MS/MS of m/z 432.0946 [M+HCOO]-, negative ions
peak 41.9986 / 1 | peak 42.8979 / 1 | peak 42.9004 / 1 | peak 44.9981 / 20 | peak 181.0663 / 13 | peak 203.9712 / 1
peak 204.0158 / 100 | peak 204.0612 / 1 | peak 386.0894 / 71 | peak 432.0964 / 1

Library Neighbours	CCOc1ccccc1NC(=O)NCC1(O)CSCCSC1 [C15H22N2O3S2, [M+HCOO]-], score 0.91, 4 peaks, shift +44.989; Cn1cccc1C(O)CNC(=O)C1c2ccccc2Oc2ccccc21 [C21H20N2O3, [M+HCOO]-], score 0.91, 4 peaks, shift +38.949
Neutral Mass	387.0963
Formula	C20H21NO3S2
Neutral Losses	CH2O2 (formic acid from the adduct) to 386.0894
Smiles	O=C(NCC1(O)CSCCSC1)C1c2ccccc2Oc2ccccc21
Name	N-[(6-hydroxy-1,4-dithiepan-6-yl)methyl]-9H-xanthene-9-carboxamide
Instrument	Orbitrap ID-X
Collision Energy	15% (normalized)
